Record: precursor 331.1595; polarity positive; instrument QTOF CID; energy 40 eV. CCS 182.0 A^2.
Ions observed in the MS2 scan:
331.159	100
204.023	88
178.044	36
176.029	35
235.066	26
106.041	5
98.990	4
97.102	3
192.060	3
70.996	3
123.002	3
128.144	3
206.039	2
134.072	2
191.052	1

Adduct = [M+H]+
Formula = C17H22N4OS
Smiles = Cc1nc(-c2ncccn2)sc1C(=O)N(C)CC1CCCCC1
Name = N-(cyclohexylmethyl)-N,4-dimethyl-2-(pyrimidin-2-yl)-1,3-thiazole-5-carboxamide
